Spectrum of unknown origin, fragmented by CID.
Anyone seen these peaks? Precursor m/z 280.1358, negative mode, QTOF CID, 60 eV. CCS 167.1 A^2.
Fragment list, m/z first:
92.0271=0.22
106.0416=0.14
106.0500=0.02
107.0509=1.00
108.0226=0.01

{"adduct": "[M-H]-", "neutral_mass": "281.1427", "precursor_ion": "C15H19FNO3-", "fragments": "107.0509 C4H8FO2-, 106.0416 C7H6O-, 92.0271 C6H4O-", "formula": "C15H20FNO3", "rdbe": "6", "groups": "carboxylic acid, tertiary amine, benzene ring, pyrrolidine", "smiles": "C(=O)(O)C1(CF)CCN(CCOc2cccc(C)c2)C1", "name": "3-(fluoromethyl)-1-[2-(3-methylphenoxy)ethyl]pyrrolidine-3-carboxylic acid"}
